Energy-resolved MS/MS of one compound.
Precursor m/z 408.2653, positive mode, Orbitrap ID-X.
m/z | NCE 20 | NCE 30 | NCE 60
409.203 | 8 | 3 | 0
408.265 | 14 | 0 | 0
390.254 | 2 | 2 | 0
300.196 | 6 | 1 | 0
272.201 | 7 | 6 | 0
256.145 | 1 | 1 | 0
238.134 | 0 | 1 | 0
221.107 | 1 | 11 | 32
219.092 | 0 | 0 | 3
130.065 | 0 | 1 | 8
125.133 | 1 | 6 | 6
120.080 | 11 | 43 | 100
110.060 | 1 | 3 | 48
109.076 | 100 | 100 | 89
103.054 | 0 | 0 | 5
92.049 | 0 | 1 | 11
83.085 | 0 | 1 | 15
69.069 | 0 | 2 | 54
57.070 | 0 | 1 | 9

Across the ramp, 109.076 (C6H9N2+) is the base peak at the low end and 120.080 (C8H10N+) at the high end.
What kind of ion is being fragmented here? [M+H]+
So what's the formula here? C25H33N3O2
Structure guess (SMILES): n1ccccc1CNC(=O)C(Cc1ccccc1)NC(=O)C1CCC(C(C)C)CC1
